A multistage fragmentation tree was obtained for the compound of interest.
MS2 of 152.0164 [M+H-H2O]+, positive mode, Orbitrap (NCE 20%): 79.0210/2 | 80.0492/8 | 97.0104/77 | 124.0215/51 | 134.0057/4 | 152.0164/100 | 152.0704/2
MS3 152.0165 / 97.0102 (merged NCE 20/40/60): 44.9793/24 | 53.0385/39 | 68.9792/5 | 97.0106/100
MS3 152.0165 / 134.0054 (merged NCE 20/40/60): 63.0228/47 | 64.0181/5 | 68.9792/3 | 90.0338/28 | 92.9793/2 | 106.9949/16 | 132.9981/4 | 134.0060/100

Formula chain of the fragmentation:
C7H6NOS+, minus C2HNO gives C5H5S+
C7H6NOS+, minus H2O gives C7H4NS+
FORMULA	C7H7NO2S
SMILES	O=C(O)c1ncsc1C1CC1
